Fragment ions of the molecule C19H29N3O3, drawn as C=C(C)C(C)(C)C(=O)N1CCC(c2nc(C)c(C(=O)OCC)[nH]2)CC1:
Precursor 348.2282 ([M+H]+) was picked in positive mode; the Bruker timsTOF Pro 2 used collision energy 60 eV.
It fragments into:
+++ (30-100%): 83.0856 175.0870 164.0824 147.0920 190.0982 192.1136 92.0499 147.0560 | ++ (5-30%): 132.0689 135.0562 218.0919 149.0710 94.0653 220.1082 91.0543 77.0387 82.0649 163.0868 119.0608
